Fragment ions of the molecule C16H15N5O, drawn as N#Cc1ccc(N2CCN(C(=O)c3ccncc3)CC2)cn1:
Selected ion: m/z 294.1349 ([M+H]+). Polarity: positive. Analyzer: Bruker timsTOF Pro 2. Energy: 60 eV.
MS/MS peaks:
78.0352:32 79.0430:100 80.0505:76 93.0584:30 94.0661:57 103.0300:46 121.0765:16 130.0409:21
